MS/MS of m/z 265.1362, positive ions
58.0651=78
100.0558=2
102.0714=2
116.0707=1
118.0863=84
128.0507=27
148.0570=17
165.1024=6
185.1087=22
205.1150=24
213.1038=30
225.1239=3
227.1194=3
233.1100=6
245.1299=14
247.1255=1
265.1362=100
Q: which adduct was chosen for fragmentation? [M+H]+. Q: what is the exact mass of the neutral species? 264.1285. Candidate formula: C11H18F2N2O3. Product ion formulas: 245.1299 C11H18FN2O3+, 213.1038 C10H14FN2O2+, 205.1150 C9H15F2N2O+, 185.1087 C9H14FN2O+, 148.0570 C6H8F2NO+, 128.0507 C6H7FNO+, 118.0863 C5H12NO2+, 58.0651 C3H8N+. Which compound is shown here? methyl 2-[(3,3-difluoropiperidin-4-yl)formamido]butanoate. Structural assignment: CCC(NC(=O)C1CCNCC1(F)F)C(=O)OC. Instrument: Orbitrap ID-X. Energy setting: NCE 20.
